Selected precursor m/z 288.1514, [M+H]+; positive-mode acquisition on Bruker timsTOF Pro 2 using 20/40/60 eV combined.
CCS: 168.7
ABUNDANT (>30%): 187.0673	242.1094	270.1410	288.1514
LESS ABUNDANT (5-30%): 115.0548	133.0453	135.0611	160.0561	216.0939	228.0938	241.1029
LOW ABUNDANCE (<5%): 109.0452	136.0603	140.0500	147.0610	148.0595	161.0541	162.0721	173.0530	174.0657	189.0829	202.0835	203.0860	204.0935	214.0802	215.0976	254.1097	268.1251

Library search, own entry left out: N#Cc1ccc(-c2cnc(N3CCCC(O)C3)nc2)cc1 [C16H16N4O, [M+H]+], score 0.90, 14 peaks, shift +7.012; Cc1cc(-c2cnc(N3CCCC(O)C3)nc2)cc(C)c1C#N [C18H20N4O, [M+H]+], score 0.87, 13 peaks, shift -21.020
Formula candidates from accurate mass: C16H18FN3O (+2.6 ppm), C14H23FNO2P (-3.2 ppm), C12H24ClF2NO2 (-7.8 ppm), C13H22FN3OS (-9.2 ppm); 16 CHNOPSFCl formulas within 10 ppm
Assigned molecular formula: C16H18FN3O
Assign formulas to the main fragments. 270.1410 C16H17FN3+, 242.1094 C14H13FN3+, 228.0938 C13H11FN3+, 216.0939 C12H11FN3+, 187.0673 C11H8FN2+
Signature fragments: 109.0452 = fluorobenzyl
Elucidated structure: Cc1cccc(-c2cnc(N3CCCC(O)C3)nc2)c1F
